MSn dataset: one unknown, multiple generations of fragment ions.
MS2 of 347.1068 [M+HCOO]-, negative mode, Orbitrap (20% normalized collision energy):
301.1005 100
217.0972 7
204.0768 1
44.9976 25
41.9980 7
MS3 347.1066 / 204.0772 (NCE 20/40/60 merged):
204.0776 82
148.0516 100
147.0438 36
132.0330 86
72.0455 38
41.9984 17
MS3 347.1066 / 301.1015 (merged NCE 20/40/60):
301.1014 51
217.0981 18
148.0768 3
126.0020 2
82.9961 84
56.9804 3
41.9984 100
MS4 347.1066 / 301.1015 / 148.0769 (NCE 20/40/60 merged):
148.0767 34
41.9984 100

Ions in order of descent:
C17H19N2O4S-, minus CH2O2 gives C16H17N2O2S-, minus C7H7NOS gives C9H10NO-
{"formula": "C16H18N2O2S", "smiles": "CCc1ccc(C(=O)NCCNC(=O)c2cccs2)cc1"}
